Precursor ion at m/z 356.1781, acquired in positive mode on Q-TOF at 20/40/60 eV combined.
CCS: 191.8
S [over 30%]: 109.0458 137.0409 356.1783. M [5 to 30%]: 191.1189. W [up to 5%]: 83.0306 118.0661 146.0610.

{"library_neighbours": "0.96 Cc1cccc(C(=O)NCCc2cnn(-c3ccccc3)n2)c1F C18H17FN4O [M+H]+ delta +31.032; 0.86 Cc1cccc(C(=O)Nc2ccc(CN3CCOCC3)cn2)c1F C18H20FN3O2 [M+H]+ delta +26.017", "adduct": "[M+H]+", "candidate_formulas": "C14H24F3N3O4 (-3.0 ppm), C20H22FN3O2 (+3.4 ppm), C13H19F2N9O (+7.8 ppm), C25H22FN (-7.9 ppm), C12H21F4N7O (-10.0 ppm); 47 CHNOPSFCl formulas within 10 ppm", "formula": "C20H22FN3O2", "rdbe": "11", "groups": "amide; lactam; benzene ring; pyridine; aryl fluoride", "smiles": "CCN1C(=O)CC(CNC(=O)c2ccc(F)cc2C)C1c1cccnc1"}
